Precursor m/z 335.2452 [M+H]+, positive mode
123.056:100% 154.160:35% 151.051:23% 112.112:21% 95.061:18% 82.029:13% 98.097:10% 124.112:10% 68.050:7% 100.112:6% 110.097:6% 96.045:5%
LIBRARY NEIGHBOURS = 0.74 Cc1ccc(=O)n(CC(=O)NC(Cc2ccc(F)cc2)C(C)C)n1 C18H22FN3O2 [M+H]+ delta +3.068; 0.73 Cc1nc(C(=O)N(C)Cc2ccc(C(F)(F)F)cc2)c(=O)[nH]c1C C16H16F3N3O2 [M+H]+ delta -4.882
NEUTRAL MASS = 334.2369
CANDIDATE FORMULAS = C11H30N10S (+1.1 ppm), C18H30N4O2 (+3.1 ppm), C18H38OS2 (+4.5 ppm), C15H34N4O2S (-7.0 ppm); 12 CHNOPSFCl formulas within 10 ppm
FORMULA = C18H30N4O2
PRECURSOR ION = C18H31N4O2+
SMILES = Cc1nc(C(=O)NCC(C(C)C)N2CCC(C)CC2)c(=O)[nH]c1C
INSTRUMENT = Bruker timsTOF Pro 2
COLLISION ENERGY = 60 eV
CCS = 186.2
